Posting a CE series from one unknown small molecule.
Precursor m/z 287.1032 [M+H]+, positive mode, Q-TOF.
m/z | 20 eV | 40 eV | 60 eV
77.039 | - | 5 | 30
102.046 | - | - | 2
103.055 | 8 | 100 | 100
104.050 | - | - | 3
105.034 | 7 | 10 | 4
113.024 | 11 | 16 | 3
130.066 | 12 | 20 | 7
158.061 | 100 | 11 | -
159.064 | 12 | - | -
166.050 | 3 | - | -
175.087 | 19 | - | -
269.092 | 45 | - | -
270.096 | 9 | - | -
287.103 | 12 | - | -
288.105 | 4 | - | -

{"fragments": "269.092 C15H13N2O3+, 175.087 C10H11N2O+, 158.061 C10H8NO+, 130.066 C9H8N+, 113.024 C5H5O3+, 77.039 C6H5+", "formula": "C15H14N2O4", "smiles": "O=C(O)C1CC1C(=O)NCc1coc(-c2ccccc2)n1"}
